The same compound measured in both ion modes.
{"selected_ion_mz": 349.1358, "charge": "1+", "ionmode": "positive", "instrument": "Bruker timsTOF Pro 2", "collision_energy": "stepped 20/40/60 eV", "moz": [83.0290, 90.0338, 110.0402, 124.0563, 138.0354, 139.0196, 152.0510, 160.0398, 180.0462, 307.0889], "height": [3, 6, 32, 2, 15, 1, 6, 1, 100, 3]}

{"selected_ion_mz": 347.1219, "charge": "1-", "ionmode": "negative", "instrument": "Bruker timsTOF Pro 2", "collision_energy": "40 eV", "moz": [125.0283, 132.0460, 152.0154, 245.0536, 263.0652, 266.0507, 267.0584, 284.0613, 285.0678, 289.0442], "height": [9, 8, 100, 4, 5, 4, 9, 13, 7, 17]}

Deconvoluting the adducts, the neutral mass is 348.1285 from 349.1358 as [M+H]+, 348.1292 from 347.1219 as [M-H]-.
- Chemical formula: C18H18F2N2O3
- Determine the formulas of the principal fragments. from the [M+H]+ precursor, 307.0889 C15H13F2N2O3+; 152.0510 C8H7FNO+; 138.0354 C7H5FNO+; 110.0402 C6H5FN+; 90.0338 C6H4N+
- Enter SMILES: CC(=O)Nc1cc(C(=O)Nc2cc(F)ccc2OC(C)C)ccc1F
